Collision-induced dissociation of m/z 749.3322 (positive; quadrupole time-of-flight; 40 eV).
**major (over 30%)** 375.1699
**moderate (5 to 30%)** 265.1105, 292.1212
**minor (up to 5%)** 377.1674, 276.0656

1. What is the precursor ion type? [2M+H]+
2. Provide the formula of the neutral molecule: C18H23ClN6O
3. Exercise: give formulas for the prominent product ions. 375.1699 C18H24ClN6O+, 265.1105 C14H18ClN2O+
4. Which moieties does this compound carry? amide; aniline nitrogen; benzene ring; piperidine; aryl chloride
5. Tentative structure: CC1CCCCN1C(=O)c1ccc(NCc2nnnn2C2CC2)cc1Cl
